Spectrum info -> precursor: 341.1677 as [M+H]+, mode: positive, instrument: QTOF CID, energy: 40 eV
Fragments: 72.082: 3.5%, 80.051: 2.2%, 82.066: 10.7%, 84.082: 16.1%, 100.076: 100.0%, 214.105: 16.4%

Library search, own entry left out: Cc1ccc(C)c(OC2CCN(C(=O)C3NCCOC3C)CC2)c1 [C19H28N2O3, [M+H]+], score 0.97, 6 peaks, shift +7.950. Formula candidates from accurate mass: C12H20N8O4 (-1.0 ppm), C17H22F2N2O3 (+1.7 ppm), C12H22F6N2O2 (+5.5 ppm), C10H25N6O5P (-5.8 ppm), C10H19F3N8O2 (+6.2 ppm); 45 CHNOPSFCl formulas within 10 ppm. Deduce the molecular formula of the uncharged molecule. C17H22F2N2O3. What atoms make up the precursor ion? C17H23F2N2O3+. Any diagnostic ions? 84.082 = tetrahydropyridinium (piperidine type). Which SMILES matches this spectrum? CC1OCCNC1C(=O)N1CCC(Oc2ccc(F)cc2F)CC1. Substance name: (2R,3S)-3-[4-(2,4-difluorophenoxy)piperidine-1-carbonyl]-2-methylmorpholine.
